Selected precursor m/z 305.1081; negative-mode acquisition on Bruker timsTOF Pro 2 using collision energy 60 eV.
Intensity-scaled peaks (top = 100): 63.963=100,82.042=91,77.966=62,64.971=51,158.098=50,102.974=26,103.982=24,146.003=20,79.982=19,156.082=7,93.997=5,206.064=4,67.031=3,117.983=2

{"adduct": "[M-H]-", "formula": "C14H18N4O2S", "groups": "sulfonamide, benzene ring", "smiles": "Cn1nncc1S(=O)(=O)NCC1CCCc2ccccc21"}
